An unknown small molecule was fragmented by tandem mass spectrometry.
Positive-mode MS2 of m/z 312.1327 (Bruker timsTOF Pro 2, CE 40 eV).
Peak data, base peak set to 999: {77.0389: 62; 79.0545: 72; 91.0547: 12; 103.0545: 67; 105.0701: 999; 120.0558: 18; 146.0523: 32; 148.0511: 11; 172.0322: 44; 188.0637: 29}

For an [M+H]+ ion, the uncharged species has mass 312.1327 - 1.0073 = 311.1254 Da.
At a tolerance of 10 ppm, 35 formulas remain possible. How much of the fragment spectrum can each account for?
C10H14FN9O2 -0.1 ppm, 100%
C15H16F3N3O +2.8 ppm, 100%
C18H15F2N3 +6.5 ppm, 99%
C8H13F4N9 +7.8 ppm, 100%
Peak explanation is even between C15H16F3N3O and C8H13F4N9. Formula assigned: C15H16F3N3O (+2.8 ppm, RDBE 8).
Identify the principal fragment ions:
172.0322 C6H4F2N3O+, loss of C9H13F
146.0523 C5H6F2N3+, loss of C10H11FO
105.0701 C8H9+, loss of C7H8F3N3O
103.0545 C8H7+, loss of C7H10F3N3O
79.0545 C6H7+, loss of C9H10F3N3O
77.0389 C6H5+, loss of C9H12F3N3O; phenyl
What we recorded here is N-[1-methyl-3-(trifluoromethyl)-1H-pyrazol-4-yl]-3-phenylbutanamide, with formula C15H16F3N3O and SMILES CC(CC(=O)Nc1cn(C)nc1C(F)(F)F)c1ccccc1.
Note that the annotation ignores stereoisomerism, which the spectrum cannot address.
